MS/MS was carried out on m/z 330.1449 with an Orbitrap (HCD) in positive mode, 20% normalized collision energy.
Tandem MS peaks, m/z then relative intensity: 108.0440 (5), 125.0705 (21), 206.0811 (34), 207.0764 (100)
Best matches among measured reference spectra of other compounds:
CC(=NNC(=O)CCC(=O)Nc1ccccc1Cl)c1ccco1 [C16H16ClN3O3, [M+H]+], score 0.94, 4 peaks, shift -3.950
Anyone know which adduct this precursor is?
[M+H]+
Uncharged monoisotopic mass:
329.1376
Which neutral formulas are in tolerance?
C17H19N3O4 (+0.2 ppm), C9H23N5O6S (+2.2 ppm), C10H16FN9O3 (+4.9 ppm); 25 CHNOPSFCl formulas within 5 ppm
Suggest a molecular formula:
C17H19N3O4
Write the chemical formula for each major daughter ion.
207.0764 C10H11N2O3+; 206.0811 C11H12NO3+; 125.0705 C6H9N2O+; 108.0440 C6H6NO+
Annotated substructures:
amide, methoxy, benzene ring, furan
Top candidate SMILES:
O(C)c1ccc(NC(=O)CCC(=O)NN=Cc2ccc(C)o2)cc1
